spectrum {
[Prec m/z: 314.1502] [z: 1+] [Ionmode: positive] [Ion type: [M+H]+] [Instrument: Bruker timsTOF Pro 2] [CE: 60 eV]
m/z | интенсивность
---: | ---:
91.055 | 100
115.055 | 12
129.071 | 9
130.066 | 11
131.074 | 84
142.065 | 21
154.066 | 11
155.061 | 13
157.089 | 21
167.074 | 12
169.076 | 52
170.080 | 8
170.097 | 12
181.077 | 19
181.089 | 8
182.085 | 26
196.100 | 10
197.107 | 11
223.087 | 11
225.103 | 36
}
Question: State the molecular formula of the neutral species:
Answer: C17H19N3O3
Question: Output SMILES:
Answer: Cc1ccc(-n2nc(C(=O)NC(C)C(=O)O)c3c2CCC3)cc1
